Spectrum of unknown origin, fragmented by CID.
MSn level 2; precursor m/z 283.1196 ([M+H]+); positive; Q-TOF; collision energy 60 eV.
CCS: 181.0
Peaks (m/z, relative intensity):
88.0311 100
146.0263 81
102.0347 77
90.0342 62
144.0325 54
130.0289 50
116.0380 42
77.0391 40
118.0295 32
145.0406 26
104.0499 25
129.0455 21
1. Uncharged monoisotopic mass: 282.1117
2. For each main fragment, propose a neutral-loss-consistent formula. 144.0325 C8H4N2O+; 130.0289 C8H4NO+; 118.0295 C7H4NO+; 116.0380 C7H4N2+; 102.0347 C7H4N+; 90.0342 C6H4N+; 88.0311 C7H4+; 77.0391 C6H5+
3. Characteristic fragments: 77.0391 = phenyl
4. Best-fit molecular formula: C15H14N4O2
5. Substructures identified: amide; nitrile; benzene ring
6. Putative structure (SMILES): N#CC1(c2nc(-c3ccc(C(N)=O)cc3)no2)CCCC1
